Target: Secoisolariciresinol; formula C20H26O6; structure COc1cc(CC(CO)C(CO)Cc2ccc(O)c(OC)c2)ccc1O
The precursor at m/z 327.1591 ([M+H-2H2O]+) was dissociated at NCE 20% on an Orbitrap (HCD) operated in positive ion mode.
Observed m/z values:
133.065:469[C9H9O+] 137.059:999[C8H9O2+] 151.075:249[C9H11O2+] 163.075:907[C10H11O2+] 295.132:289[C19H19O3+] 327.159:282[C20H23O4+]
